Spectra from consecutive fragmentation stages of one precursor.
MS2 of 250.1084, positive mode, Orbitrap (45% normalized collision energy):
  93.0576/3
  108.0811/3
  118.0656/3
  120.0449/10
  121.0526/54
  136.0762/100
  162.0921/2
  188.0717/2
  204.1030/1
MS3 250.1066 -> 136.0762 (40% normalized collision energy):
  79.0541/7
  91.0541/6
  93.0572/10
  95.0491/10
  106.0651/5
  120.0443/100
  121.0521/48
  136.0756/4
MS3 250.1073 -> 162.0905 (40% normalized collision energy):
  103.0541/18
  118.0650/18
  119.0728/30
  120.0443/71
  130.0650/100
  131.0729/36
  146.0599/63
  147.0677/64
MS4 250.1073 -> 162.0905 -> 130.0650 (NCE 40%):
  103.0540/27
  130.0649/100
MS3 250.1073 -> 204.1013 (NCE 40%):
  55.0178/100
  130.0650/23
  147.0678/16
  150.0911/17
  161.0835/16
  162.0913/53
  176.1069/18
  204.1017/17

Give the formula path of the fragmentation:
C13H16NO4+ -(C5H6O3)-> C8H10NO+
C13H16NO4+ -(C3H4O3)-> C10H12NO+ -(CH4O)-> C9H8N+
C13H16NO4+ -(CH2O2)-> C12H14NO2+
The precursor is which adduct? [M+H]+. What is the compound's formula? C13H15NO4. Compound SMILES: COc1ccccc1N1CC(C(=O)O)CCC1=O.
